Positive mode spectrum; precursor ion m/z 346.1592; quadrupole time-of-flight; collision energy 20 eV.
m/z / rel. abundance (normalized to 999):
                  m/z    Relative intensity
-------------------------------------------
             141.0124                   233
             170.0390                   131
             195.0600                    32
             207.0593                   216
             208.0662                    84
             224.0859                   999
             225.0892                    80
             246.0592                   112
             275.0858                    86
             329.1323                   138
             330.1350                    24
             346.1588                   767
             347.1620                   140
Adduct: [M+H]+
Formula: C18H23N3O2S
Smiles: Cc1cccc(C)c1OC1CCN(C(=O)c2csc(CN)n2)CC1
Name: 1-{4-[4-(2,6-dimethylphenoxy)piperidine-1-carbonyl]-1,3-thiazol-2-yl}methanamine
